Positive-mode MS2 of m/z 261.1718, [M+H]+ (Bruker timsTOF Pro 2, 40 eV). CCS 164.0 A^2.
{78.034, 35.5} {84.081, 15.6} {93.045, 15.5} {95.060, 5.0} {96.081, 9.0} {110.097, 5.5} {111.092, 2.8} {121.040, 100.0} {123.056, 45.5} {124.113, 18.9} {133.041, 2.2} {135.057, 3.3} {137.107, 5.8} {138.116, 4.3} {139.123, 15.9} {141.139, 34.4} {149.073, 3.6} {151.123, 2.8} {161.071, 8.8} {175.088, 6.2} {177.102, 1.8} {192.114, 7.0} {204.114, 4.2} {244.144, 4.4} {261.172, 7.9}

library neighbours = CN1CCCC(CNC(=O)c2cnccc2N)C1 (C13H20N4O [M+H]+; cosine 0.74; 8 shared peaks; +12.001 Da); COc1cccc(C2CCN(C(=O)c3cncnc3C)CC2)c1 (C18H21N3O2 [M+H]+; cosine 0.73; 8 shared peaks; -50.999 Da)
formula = C14H20N4O
fragments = 141.139 C8H17N2+, 124.113 C8H14N+, 123.056 C6H7N2O+, 121.040 C6H5N2O+, 78.034 C5H4N+
smiles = C1CCN2CC(C)N(C(=O)c3cnccc3N)CC12
